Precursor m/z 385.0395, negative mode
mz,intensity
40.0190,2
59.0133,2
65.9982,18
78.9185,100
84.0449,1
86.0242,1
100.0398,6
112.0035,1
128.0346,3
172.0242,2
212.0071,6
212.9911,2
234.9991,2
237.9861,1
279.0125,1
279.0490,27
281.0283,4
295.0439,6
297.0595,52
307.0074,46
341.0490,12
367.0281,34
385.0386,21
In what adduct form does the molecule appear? [M-H]-. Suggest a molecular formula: C15H19BrN2O5. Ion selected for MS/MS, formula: C15H18BrN2O5-. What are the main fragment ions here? 367.0281 C15H16BrN2O4-, 307.0074 C13H12BrN2O2-, 297.0595 C13H18BrN2O-, 279.0490 C13H16BrN2-, 78.9185 Br-. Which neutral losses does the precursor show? H2O (water) to 367.0281. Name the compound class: Amino acids, peptides, and analogues. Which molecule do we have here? Mebrofenin. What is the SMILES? Cc1cc(C)c(NC(=O)CN(CC(=O)O)CC(=O)O)c(C)c1Br. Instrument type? Orbitrap ID-X, MSn scans merged into one pseudo-MS2. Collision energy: merged NCE 20/30/40/60.
